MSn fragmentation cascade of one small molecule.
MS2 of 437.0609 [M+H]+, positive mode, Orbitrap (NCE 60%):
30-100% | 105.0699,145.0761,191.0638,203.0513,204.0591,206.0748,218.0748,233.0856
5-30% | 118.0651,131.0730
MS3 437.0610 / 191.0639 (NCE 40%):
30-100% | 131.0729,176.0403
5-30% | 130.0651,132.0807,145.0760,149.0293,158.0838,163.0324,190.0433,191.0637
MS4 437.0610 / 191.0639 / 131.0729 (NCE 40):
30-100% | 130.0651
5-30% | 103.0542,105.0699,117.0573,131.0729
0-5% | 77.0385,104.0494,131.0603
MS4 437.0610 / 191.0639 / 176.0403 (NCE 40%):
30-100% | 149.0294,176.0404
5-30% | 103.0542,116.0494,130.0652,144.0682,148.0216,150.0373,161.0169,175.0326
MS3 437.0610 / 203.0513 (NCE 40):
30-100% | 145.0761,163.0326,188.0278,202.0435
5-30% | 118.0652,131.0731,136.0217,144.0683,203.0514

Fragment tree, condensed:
C19H19Cl2N4O2S+, minus C9H10Cl2NO2 gives C10H9N3S+
- What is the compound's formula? C19H18Cl2N4O2S
- Output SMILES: CSc1nnc(CNC(=O)COc2ccc(Cl)cc2Cl)n1-c1cccc(C)c1
